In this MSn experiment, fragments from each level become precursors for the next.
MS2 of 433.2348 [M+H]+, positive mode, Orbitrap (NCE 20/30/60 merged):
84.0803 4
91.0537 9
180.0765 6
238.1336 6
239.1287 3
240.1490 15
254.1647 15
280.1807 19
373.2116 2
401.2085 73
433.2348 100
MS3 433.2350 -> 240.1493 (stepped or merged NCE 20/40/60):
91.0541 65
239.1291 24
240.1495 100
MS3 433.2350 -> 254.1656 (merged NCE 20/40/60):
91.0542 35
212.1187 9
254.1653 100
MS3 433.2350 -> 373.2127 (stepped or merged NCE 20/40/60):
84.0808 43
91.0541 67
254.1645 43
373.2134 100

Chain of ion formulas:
C24H29N6O2+ -(C9H11N3O2)-> C15H18N3+
C24H29N6O2+ -(C8H9N3O2)-> C16H20N3+
C24H29N6O2+ -(C2H4O2)-> C22H25N6+
Q: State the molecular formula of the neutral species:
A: C24H28N6O2
Q: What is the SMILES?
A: COC(=O)c1cnc(N2CCN(c3nnc(Cc4ccccc4)c(C)c3C)CC2C)cn1
